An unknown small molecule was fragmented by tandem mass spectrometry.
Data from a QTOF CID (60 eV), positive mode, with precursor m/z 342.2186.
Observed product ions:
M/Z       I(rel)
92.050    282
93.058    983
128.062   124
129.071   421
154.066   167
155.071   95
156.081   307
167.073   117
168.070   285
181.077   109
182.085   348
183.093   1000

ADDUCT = [M+H]+
FORMULA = C20H27N3O2
GROUPS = amide; alcohol; aniline nitrogen; benzene ring; pyridine
SMILES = CCC(NC(=O)c1cccc(NCc2ccccn2)c1)C(O)C(C)C
